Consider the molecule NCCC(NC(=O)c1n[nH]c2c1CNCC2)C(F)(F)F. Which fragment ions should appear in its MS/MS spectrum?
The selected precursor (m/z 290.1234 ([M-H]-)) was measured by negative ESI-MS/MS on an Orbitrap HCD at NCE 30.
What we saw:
[
41.9981:5% CNO-
107.0247:5% C5H3N2O-
122.0719:5% C6H8N3-
165.0775:12% C7H9N4O-
166.0805:4%
201.0775:7%
203.0932:12% C10H11N4O-
221.0838:73% C10H10FN4O-
223.0996:2% C10H12FN4O-
230.1040:39% C11H12N5O-
232.0997:7% C11H11FN5-
233.0841:2% C11H10FN4O-
250.1103:100% C11H13FN5O-
270.1165:4% C11H14F2N5O-
290.1226:7% C11H15F3N5O-
]
